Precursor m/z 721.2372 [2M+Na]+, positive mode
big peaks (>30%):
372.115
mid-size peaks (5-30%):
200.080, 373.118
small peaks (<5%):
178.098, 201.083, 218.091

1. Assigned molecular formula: C17H17F2N3O3
2. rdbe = 10
3. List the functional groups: carboxylic acid; amide; benzene ring; piperidine; pyrazole; aryl fluoride
4. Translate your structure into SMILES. O=C(O)c1cn[nH]c1C1CCCCN1C(=O)Cc1cccc(F)c1F
5. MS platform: Bruker timsTOF Pro 2
6. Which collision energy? 60 eV
7. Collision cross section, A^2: 246.0
